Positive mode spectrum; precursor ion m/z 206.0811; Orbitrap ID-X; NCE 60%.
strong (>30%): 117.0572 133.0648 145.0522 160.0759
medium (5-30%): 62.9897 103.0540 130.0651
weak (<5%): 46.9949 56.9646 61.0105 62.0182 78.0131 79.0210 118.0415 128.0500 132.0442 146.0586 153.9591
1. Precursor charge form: [M+H]+
2. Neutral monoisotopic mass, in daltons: 205.0739
3. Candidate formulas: C11H11NO3 (-0.3 ppm), C6H12ClN5O (+3.8 ppm), C5H12N5O2P (+4.7 ppm); 4 CHNOPSFCl formulas within 5 ppm
4. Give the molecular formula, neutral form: C11H11NO3
5. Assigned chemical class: Indolyl carboxylic acids and derivatives
6. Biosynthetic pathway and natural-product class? Alkaloids > Tryptophan alkaloids > Simple indole alkaloids
7. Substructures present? carboxylic acid, methoxy, benzene ring, indole
8. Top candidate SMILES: COc1ccc2[nH]cc(CC(=O)O)c2c1
9. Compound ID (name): 5-Methoxyindole-3-acetic acid
10. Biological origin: Solanum lycopersicum
